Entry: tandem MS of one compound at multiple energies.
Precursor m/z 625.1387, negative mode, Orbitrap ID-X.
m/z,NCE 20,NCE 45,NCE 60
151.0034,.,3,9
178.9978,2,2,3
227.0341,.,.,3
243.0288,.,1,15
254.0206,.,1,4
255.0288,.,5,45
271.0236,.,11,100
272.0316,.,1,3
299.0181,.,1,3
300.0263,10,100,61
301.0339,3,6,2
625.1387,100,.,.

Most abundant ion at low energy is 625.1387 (C27H29O17-); at high energy it is 271.0236 (C14H7O6-).
Precursor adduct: [M-H]-
Fragment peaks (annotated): 300.0263 C15H8O7-; 271.0236 C14H7O6-; 255.0288 C14H7O5-
From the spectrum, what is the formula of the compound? C27H30O17
What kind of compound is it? Phenylpropanoids and polyketides > Flavonoids > Flavonoid glycosides
Suggested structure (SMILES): O=c1c(OC2OC(CO)C(O)C(O)C2OC2OC(CO)C(O)C(O)C2O)c(-c2ccc(O)c(O)c2)oc2cc(O)cc(O)c12
State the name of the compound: Baimaside
